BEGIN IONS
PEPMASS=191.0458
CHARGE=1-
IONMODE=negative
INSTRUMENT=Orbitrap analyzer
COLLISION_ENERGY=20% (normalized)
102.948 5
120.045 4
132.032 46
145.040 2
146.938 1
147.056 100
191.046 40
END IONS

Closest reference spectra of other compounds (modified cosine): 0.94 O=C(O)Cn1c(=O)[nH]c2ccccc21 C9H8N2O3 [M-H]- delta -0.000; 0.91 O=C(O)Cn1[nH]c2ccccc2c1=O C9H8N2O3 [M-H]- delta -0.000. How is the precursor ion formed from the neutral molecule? [M-H]-. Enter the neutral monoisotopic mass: 192.0535. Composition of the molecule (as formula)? C9H8N2O3. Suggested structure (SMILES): Cn1ncc2cc(C(=O)O)cc(O)c21.
